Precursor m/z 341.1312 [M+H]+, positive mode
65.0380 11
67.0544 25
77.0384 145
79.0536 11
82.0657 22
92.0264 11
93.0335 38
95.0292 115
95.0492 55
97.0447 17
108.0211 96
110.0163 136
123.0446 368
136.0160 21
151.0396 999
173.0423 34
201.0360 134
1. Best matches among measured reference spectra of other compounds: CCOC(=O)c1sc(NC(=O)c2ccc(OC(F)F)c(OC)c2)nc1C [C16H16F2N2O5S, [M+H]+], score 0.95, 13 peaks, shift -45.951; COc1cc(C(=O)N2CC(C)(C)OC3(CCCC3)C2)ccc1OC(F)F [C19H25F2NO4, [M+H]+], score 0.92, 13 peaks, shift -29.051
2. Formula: C16H18F2N2O4
3. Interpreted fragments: 201.0360 C9H7F2O3+; 123.0446 C7H7O2+; 77.0384 C6H5+
4. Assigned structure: COc1cc(C(=O)N2C3CCC2CC(=O)NC3)ccc1OC(F)F
5. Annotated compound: 9-[4-(difluoromethoxy)-3-methoxybenzoyl]-3,9-diazabicyclo[4.2.1]nonan-4-one
6. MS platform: Bruker timsTOF Pro 2
7. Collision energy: 60 eV
8. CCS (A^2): 177.1
